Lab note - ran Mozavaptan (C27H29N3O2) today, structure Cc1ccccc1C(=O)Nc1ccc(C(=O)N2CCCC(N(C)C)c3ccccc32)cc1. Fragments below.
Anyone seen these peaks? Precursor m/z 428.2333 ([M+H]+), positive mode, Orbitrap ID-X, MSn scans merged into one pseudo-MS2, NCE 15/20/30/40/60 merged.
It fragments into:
Product m/z | 41.0386 | 51.0229 | 63.0228 | 65.0385 | 91.0541 | 107.0491 | 109.0647 | 119.0490 | 121.0282 | 238.0861 | 383.1754 | 428.2338
norm. int. | 2 | 3 | 3 | 64 | 100 | 3 | 14 | 62 | 7 | 28 | 7 | 3
label | C3H5+ | C4H3+ | - | C5H5+ | C7H7+ | C7H7O+ | - | C8H7O+ | - | C15H12NO2+ | C25H23N2O2+ | C27H30N3O2+
